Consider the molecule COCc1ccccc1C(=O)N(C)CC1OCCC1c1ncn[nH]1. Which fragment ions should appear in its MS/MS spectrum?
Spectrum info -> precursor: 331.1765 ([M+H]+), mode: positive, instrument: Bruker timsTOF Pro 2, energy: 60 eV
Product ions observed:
mass/charge | relative abundance
----- | -----
82.0405 | 3
91.0547 | 100
110.0717 | 9
119.0497 | 47
122.0718 | 2
148.0761 | 4
149.0608 | 21
152.0822 | 2
